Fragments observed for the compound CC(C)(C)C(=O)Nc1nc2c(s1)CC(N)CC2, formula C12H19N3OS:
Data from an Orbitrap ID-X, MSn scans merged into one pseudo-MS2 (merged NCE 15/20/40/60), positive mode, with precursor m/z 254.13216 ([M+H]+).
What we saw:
<pre>
41.03870,0.034
57.06991,0.598
94.06522,0.041
111.02629,0.030
127.03281,0.044
153.04801,0.157
237.10559,0.329
254.13211,1.000
</pre>
